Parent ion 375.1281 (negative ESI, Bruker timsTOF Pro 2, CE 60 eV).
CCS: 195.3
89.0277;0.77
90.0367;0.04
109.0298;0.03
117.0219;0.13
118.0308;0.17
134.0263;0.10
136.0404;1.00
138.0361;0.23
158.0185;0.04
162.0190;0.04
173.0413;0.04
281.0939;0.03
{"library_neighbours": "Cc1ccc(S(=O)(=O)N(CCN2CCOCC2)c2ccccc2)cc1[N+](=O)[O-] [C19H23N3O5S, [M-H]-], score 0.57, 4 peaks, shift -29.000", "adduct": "[M-H]-", "neutral_mass": "376.1347", "candidate_formulas": "C19H22FN2O3P (+0.4 ppm), C18H18F2N4O3 (+1.8 ppm), C15H22ClF5N2O (+3.4 ppm), C18H21FN4O2S (-4.1 ppm), C16H26FN2O3PS (-8.5 ppm); 114 CHNOPSFCl formulas within 10 ppm", "formula": "C18H18F2N4O3", "smiles": "C(C)n1nnc2cc(C(=O)NCc3ccc(OC(F)F)c(OC)c3)ccc21"}
